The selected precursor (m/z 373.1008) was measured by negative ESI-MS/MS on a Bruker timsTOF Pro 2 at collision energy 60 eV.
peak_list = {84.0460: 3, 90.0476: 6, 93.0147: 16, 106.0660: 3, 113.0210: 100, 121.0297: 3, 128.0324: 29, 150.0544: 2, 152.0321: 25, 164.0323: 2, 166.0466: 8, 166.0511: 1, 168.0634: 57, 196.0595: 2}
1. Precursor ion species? [M-H]-
2. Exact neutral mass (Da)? 374.1078
3. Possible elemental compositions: C19H16F2N2O4 (+0.7 ppm), C19H16F6O (-6.6 ppm), C12H25ClFN4O2PS (-7.4 ppm); 136 CHNOPSFCl formulas within 10 ppm
4. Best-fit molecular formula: C19H16F2N2O4
5. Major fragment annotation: 168.0634 C9H8F2N-; 128.0324 C6H4F2N-; 113.0210 C6H3F2-
6. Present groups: carboxylic acid; amide; lactam; benzene ring; aryl fluoride
7. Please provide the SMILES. OC(=O)c1ccc(CNC(=O)C2CCN(c3ccc(F)c(F)c3)C2=O)cc1
